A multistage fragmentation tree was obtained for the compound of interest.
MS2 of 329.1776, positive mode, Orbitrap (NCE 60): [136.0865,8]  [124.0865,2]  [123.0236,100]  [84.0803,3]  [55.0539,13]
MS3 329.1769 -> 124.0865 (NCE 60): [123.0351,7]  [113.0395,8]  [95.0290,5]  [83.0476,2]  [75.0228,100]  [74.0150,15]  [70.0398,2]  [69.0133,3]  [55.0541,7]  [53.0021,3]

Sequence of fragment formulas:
C18H22FN4O+ -(C12H12FNO)-> C6H10N3+
How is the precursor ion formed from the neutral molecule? [M+H]+
Which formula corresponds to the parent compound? C18H21FN4O
Predicted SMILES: O=C(c1ccccc1F)N1CCCCC1c1nncn1CC1CC1
Known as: 2-[4-(CYCLOPROPYLMETHYL)-4H-1,2,4-TRIAZOL-3-YL]-1-(2-FLUOROBENZOYL)PIPERIDINE
